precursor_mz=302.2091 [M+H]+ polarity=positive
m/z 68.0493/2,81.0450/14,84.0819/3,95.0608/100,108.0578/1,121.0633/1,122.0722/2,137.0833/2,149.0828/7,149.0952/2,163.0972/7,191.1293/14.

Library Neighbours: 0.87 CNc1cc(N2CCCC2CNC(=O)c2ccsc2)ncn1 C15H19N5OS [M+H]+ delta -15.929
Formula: C15H23N7
Smiles: C1CCN(c2cc(NC)ncn2)C1CNCc1cnn(C)c1
Instrument: Bruker timsTOF Pro 2
Collision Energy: 60 eV
Ccs: 172.7
